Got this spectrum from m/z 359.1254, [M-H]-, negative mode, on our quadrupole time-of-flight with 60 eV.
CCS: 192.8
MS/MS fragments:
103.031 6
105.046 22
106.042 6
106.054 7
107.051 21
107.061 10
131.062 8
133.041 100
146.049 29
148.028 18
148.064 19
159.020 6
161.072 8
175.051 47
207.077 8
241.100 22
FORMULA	C18H20N2O6
SMILES	COc1cc(NC(=O)C2CC=CCC2C(=O)O)ccc1N1CCOC1=O
